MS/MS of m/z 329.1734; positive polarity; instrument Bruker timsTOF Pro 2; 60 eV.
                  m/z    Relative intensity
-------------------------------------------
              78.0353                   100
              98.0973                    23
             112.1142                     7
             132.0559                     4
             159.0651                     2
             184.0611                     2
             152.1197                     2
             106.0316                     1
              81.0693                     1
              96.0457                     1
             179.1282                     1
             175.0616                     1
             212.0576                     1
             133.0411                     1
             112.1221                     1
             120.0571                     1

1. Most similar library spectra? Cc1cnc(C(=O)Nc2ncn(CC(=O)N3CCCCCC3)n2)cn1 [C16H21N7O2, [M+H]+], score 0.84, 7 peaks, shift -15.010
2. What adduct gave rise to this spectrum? [M+H]+
3. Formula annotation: C16H20N6O2
4. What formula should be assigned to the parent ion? C16H21N6O2+
5. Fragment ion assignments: 98.0973 C6H12N+; 78.0353 C5H4N+
6. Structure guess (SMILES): O=C(Nc1ncn(CC(=O)N2CCCCCC2)n1)c1ccccn1
